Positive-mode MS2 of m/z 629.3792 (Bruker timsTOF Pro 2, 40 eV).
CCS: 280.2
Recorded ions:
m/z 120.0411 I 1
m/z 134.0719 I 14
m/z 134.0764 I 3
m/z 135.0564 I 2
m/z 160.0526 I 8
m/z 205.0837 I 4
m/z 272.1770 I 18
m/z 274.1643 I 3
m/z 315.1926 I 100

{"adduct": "[2M+H]+", "formula": "C16H22N6O", "groups": "amide; benzene ring", "smiles": "CC1CC(C)CC(NC(=O)c2cccc(-n3nnnc3N)c2)C1"}
